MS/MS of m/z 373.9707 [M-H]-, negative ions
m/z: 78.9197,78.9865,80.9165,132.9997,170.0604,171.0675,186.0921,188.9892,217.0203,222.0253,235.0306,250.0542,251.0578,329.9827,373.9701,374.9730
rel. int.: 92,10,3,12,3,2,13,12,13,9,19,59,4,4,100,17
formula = C13H14BrNO5S
fragments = 250.0542 C12H12NO3S-, 235.0306 C11H9NO3S-, 217.0203 C11H7NO2S-, 188.9892 C9H3NO2S-, 78.9197 Br-
smiles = CS(=O)(=O)c1cc(C(=O)N2CCCC2C(=O)O)ccc1Br
name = (2R)-1-(4-bromo-3-methanesulfonylbenzoyl)pyrrolidine-2-carboxylic acid
instrument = Bruker timsTOF Pro 2
collision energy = stepped 20/40/60 eV
ccs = 170.3
